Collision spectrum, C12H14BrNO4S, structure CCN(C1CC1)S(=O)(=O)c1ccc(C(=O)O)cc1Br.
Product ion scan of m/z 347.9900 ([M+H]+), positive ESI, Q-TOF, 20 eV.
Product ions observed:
strong (>30%): 84.0810
medium (5-30%): 84.0932 198.9395
